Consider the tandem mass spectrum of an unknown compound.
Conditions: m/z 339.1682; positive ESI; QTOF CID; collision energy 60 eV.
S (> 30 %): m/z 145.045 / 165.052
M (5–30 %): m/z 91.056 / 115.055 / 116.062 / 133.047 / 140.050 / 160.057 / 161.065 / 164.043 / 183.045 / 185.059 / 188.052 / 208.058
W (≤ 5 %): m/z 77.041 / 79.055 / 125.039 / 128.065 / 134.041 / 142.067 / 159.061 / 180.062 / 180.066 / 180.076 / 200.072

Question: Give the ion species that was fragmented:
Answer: [M+H]+
Question: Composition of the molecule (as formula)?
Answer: C18H21F3N2O
Question: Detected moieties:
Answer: amide; primary amine; benzene ring; trifluoromethyl
Question: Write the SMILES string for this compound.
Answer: NC1CC2CC(C(=O)N3CCc4c(cccc4C(F)(F)F)C3)CC12
